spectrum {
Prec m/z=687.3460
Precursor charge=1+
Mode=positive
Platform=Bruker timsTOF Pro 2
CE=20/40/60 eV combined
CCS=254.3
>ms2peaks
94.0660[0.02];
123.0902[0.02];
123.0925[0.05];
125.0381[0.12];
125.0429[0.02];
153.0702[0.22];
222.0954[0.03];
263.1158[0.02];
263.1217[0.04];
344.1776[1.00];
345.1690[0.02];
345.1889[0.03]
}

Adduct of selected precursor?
[2M+H]+
Q: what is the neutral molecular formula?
C19H22FN3O2
In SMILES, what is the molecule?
c1(CNC2CC(=O)N(C)C2c2cccnc2)ccc(OCC)c(F)c1
Exam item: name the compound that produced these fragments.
(4R,5S)-4-{[(4-ethoxy-3-fluorophenyl)methyl]amino}-1-methyl-5-(pyridin-3-yl)pyrrolidin-2-one
